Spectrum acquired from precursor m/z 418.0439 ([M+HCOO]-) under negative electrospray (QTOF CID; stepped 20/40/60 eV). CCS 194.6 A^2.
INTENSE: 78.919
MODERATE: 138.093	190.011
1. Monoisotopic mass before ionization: 373.0460
2. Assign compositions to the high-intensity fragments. 138.093 C8H12NO-, 78.919 Br-
3. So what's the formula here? C14H20BrN3O2S
4. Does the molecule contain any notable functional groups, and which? lactam, urea, thiophene, aryl bromide
5. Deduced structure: CC(C)(C)N1CC(NC(=O)NCc2ccsc2Br)CC1=O
